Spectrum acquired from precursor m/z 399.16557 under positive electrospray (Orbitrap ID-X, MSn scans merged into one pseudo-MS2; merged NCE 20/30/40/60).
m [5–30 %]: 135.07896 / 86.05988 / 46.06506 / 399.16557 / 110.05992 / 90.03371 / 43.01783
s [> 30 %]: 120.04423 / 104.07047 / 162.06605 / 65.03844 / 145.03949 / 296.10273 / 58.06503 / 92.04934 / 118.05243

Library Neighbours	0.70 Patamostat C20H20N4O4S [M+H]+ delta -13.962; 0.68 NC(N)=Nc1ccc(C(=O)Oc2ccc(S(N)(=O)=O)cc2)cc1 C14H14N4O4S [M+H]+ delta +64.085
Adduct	[M+H]+
Neutral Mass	398.1590
Formula	C20H22N4O5
Rdbe	12
Class	Phenylpropanoids and polyketides / Depsides and depsidones
Name	Camostat Mesilate
Smiles	c1(C(=O)Oc2ccc(CC(=O)OCC(=O)N(C)C)cc2)ccc(N=C(N)N)cc1
